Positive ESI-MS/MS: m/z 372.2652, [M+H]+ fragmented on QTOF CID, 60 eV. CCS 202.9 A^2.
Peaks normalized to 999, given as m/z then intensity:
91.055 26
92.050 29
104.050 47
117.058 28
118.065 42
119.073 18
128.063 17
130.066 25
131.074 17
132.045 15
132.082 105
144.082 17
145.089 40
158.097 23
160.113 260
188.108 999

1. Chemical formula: C22H33N3O2
2. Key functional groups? amide, tertiary amine, aniline nitrogen, benzene ring, piperidine, piperazine
3. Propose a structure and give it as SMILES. O=C(c1ccc(N2CCCCC2)cc1)N1CCN(CC2CCOCC2)CC1
